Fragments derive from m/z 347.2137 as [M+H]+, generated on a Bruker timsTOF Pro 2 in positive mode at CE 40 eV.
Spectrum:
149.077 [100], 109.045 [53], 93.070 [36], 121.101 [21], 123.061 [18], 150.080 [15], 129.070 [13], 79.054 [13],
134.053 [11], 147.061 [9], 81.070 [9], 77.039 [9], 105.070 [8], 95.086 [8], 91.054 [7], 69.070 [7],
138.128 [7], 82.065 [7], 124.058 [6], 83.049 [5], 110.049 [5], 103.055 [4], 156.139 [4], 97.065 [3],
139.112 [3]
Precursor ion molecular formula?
C20H28FN2O2+
What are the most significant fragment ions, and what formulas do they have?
149.077 C10H10F+, 134.053 C9H7F+, 129.070 C10H9+, 123.061 C8H8F+, 121.101 C9H13+, 109.045 C7H6F+, 93.070 C7H9+, 79.054 C6H7+
Peak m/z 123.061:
C8H8F+
Can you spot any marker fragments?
109.045 = fluorobenzyl; 77.039 = phenyl
Which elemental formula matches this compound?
C20H27FN2O2
Canonical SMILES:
CC1(C)CC2(CO1)CC(NC(=O)NC1CC(c3cccc(F)c3)C1)C2
